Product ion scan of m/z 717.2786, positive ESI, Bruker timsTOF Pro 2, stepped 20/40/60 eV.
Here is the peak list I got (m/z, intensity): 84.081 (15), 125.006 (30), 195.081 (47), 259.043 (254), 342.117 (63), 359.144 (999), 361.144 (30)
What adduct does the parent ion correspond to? [2M+H]+. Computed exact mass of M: 358.1351. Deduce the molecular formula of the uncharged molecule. C19H22N2O3S. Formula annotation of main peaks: 342.117 C19H20NO3S+; 259.043 C14H11O3S+; 125.006 C6H5OS+. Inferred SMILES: NC1CCCN(C(=O)c2ccccc2CS(=O)(=O)c2ccccc2)C1. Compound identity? 1-{2-[(benzenesulfonyl)methyl]benzoyl}piperidin-3-amine.
